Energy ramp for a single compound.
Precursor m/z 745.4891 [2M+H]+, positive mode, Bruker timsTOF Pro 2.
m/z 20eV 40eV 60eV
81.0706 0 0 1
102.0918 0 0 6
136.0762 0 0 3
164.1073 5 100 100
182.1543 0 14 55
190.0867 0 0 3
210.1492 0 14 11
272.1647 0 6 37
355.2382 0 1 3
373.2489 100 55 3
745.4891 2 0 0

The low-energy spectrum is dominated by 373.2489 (C22H33N2O3+), the high-energy spectrum by 164.1073 (C10H14NO+).
{"formula": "C22H32N2O3", "smiles": "CC1CCN(C(=O)C2CCC(NC(=O)C(C)(C)C)CC2)c2c(O)cccc21", "name": "N-[4-(8-hydroxy-4-methyl-1,2,3,4-tetrahydroquinoline-1-carbonyl)cyclohexyl]-2,2-dimethylpropanamide"}
